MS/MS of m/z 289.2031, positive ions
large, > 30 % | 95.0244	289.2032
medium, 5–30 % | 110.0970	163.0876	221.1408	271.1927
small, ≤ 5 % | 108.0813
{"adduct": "[M+H]+", "formula": "C16H24N4O", "smiles": "O=C(NC1(C2CCNC2)CC1)c1ccnn1C1CCCC1", "instrument": "Bruker timsTOF Pro 2", "collision_energy": "stepped 20/40/60 eV", "ccs": "175.9"}
